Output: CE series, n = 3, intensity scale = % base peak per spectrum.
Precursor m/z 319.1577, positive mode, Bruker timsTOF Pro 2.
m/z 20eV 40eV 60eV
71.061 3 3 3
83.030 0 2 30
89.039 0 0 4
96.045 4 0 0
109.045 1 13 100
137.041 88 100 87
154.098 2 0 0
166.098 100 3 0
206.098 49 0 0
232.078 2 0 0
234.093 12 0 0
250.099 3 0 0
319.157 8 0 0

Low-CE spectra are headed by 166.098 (C8H12N3O+); high-CE spectra are headed by 109.045 (C7H6F+).
Q: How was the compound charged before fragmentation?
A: [M+H]+
Q: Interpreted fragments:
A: 206.098 C12H13FNO+, 166.098 C8H12N3O+, 137.041 C8H6FO+, 109.045 C7H6F+
Q: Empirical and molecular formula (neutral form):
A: C16H19FN4O2
Q: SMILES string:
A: Cc1ccc(F)c(C(=O)N2CCCC2c2nc(N(C)C)no2)c1
